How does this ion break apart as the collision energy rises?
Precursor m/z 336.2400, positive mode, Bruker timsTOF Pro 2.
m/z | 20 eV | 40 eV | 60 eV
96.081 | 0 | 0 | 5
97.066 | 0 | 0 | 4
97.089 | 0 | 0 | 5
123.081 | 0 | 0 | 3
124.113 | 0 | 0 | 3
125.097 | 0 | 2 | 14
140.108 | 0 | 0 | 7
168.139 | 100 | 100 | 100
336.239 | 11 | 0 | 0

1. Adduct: [M+H]+
2. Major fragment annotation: 168.139 C10H18NO+; 125.097 C8H13O+
3. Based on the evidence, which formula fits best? C17H29N5O2
4. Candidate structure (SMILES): c1(CN2CCCC3(CCCCO3)C2)nnnn1CC1CCOCC1
